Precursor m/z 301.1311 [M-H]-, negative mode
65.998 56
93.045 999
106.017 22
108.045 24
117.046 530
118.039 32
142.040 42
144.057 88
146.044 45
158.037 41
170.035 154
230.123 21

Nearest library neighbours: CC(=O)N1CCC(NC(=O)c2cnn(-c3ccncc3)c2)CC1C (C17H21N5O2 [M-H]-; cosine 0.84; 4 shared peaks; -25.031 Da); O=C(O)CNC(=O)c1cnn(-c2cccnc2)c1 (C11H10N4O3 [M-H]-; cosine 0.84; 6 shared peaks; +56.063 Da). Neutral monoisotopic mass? 302.1379. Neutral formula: C15H18N4O3. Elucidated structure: CCC(C)C(NC(=O)c1cnn(-c2cccnc2)c1)C(=O)O. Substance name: (2S,3S)-3-methyl-2-{[1-(pyridin-3-yl)-1H-pyrazol-4-yl]formamido}pentanoic acid. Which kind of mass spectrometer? Bruker timsTOF Pro 2. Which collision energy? 60 eV. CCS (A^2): 191.6.
